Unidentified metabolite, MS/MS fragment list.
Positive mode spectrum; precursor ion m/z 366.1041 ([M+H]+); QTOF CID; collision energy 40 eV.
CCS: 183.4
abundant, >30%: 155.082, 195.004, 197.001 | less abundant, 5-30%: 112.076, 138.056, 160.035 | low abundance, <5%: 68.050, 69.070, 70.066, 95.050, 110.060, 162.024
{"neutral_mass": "365.0965", "fragments": "195.004 C10H8ClS+, 155.082 C7H11N2O2+, 112.076 C6H10NO+", "formula": "C17H20ClN3O2S", "rdbe": "9", "name": "3-(carbamoylmethyl)-N-[(5-chloro-3-methyl-1-benzothiophen-2-yl)methyl]pyrrolidine-1-carboxamide", "smiles": "c1cc(Cl)cc2c(C)c(CNC(=O)N3CCC(CC(N)=O)C3)sc12"}
